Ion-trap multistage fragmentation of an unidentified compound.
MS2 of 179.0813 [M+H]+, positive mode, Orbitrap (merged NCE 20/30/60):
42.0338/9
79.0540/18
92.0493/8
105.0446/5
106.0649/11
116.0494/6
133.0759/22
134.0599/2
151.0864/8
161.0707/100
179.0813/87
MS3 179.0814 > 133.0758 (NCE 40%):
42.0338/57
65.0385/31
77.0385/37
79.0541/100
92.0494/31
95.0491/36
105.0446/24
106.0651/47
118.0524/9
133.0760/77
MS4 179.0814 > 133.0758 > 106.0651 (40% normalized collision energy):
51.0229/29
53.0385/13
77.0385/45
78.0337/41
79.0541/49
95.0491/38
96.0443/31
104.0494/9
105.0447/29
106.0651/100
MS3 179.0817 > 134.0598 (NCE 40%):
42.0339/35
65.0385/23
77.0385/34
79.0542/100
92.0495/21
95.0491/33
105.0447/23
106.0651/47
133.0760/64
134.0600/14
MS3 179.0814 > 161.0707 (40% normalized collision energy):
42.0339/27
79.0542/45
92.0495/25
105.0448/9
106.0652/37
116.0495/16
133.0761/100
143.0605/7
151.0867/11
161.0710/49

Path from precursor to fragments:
C9H11N2O2+ -(CH2O2)-> C8H9N2+ -(CHN)-> C7H8N+
C9H11N2O2+ -(CH3NO)-> C8H8NO+
C9H11N2O2+ -(H2O)-> C9H9N2O+
{"formula": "C9H10N2O2", "smiles": "Nc1ncc2c(c1C(=O)O)CCC2"}
